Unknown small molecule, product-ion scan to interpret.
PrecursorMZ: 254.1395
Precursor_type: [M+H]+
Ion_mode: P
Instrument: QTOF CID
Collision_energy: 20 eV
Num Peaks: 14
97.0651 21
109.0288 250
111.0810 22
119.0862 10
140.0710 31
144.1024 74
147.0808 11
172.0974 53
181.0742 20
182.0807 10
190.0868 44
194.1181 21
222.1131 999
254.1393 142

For [M+H]+ the neutral molecule weighs 254.1395 - 1.0073 = 253.1322.
Q: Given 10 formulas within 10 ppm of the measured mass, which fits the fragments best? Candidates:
C13H19NO4 +3.2 ppm, 97%
C11H21F2NOS +4.1 ppm, 70%
C7H20N5O3P +7.3 ppm, 15%
C13H19NO4 accounts for m/z 109.0288 as C6H5O2+, something the runner-up C11H21F2NOS cannot do.
Fragments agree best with C13H19NO4, which has 5 rings plus double bonds and a +3.2 ppm error.
Interpretation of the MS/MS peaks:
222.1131 C12H16NO3+, loss of methanol (CH4O)
190.0868 C11H12NO2+, loss of C2H8O2
172.0974 C8H14NO3+, loss of C5H6O
144.1024 C7H14NO2+, loss of C6H6O2
140.0710 C7H10NO2+, loss of C6H10O2
109.0288 C6H5O2+, loss of C7H15NO2
Compound: COCC1CC(OC)CN1C(=O)c1occc1C; Formula: C13H19NO4
